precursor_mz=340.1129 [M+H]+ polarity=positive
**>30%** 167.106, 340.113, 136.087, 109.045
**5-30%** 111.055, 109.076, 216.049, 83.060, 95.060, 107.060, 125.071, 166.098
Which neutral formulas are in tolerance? C15H18FN3O3S (+1.0 ppm), C15H15F2N3O4 (+7.6 ppm), C11H14FN9OS (+8.9 ppm); 72 CHNOPSFCl formulas within 10 ppm
Molecular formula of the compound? C15H18FN3O3S
Structure, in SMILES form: Cc1c(F)cccc1S(=O)(=O)N1CCOC(c2cnn(C)c2)C1
Instrument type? Bruker timsTOF Pro 2
Energy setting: stepped 20/40/60 eV
CCS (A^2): 174.6
